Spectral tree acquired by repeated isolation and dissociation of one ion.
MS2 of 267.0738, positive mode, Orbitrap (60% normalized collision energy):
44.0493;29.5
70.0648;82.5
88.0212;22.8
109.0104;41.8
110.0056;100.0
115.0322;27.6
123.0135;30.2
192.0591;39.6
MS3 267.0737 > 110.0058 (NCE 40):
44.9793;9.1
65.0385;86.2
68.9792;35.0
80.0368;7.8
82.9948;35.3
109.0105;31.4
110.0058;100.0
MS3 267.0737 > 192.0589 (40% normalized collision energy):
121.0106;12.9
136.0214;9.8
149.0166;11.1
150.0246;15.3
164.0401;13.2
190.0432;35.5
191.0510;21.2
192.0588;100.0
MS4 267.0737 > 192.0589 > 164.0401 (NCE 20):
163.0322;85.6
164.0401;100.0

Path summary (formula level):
C11H15N4S2+ -(C6H11N3S)-> C5H4NS+
C11H15N4S2+ -(C2H5NS)-> C9H10N3S+ -(CH2N)-> C8H8N2S+
1. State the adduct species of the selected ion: [M+H]+
2. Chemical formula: C11H14N4S2
3. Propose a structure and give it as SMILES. C1(c2cccs2)=NN=C(N2CCNCC2)SC1
4. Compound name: ZERENEX ZXG007313
